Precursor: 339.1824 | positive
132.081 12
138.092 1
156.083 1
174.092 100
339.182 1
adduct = [M+H]+
formula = C19H22N4O2
smiles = C#CCCC1(CCC(=O)NC2CCN(C(C)=O)c3ccccc32)N=N1
name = N-(1-acetyl-1,2,3,4-tetrahydroquinolin-4-yl)-3-[3-(but-3-yn-1-yl)-3H-diazirin-3-yl]propanamide
instrument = Bruker timsTOF Pro 2
collision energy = 20 eV
ccs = 173.5
